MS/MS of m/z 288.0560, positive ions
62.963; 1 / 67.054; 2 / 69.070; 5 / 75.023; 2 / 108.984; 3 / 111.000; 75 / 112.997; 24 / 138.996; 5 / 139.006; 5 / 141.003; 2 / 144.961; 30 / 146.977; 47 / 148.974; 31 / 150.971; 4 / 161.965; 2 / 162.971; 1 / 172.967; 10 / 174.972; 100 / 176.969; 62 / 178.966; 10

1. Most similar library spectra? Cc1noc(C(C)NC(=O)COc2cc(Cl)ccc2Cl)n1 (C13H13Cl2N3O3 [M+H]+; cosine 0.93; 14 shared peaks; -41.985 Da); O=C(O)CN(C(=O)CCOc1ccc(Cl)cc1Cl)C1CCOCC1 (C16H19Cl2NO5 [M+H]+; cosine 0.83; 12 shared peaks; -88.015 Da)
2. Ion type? [M+H]+
3. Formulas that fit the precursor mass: C10H16Cl2FNO3 (-1.4 ppm), C13H15Cl2NO2 (+2.6 ppm), C8H15ClFN3O3S (-6.8 ppm), C10H19Cl2NO2S (-9.2 ppm), C9H10F5N3S (-9.9 ppm); 45 CHNOPSFCl formulas within 10 ppm
4. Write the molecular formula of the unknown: C13H15Cl2NO2
5. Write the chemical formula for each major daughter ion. 174.972 C7H5Cl2O+; 146.977 C6H5Cl2+; 144.961 C6H3Cl2+; 111.000 C6H4Cl+; 69.070 C5H9+
6. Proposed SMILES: O=C(COc1cc(Cl)ccc1Cl)NC1CCCC1
7. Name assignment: N-cyclopentyl-2-(2,5-dichlorophenoxy)acetamide
8. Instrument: Bruker timsTOF Pro 2
9. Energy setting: 40 eV
10. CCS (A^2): 166.3
